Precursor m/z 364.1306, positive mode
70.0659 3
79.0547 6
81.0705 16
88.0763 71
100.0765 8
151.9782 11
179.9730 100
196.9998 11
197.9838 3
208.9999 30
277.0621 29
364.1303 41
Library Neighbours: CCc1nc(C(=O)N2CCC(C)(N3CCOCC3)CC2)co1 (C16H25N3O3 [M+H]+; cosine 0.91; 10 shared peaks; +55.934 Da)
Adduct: [M+H]+
Formula: C15H20F3N3O2S
Fragments: 277.0621 C11H12F3N2OS+, 208.9999 C6H4F3N2OS+, 196.9998 C5H4F3N2OS+, 179.9730 C5HF3NOS+, 151.9782 C4HF3NS+, 100.0765 C5H10NO+, 88.0763 C4H10NO+, 81.0705 C6H9+
Neutral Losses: C4H9NO (morpholine) to 277.0621
Smiles: CC1(N2CCOCC2)CCN(C(=O)c2ncsc2C(F)(F)F)CC1
Instrument: Bruker timsTOF Pro 2
Collision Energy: stepped 20/40/60 eV
Ccs: 171.7
